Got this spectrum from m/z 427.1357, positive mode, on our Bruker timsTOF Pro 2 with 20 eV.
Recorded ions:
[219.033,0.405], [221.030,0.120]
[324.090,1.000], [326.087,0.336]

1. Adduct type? [M+H]+
2. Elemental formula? C22H23ClN4OS
3. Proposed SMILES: Cc1c(C(=O)Nc2ccc(CN3CCSCC3)cc2)cnn1-c1cccc(Cl)c1
4. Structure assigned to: 1-(3-chlorophenyl)-5-methyl-N-{4-[(thiomorpholin-4-yl)methyl]phenyl}-1H-pyrazole-4-carboxamide
